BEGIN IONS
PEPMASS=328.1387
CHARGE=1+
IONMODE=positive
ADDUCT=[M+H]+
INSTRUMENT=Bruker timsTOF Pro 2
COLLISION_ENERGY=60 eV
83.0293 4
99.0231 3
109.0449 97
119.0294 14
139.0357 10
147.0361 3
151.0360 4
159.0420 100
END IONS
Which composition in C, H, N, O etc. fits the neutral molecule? C14H16F3N5O. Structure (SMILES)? FC(F)(F)c1ccc(Cn2nnnc2N2CCCOCC2)cc1.
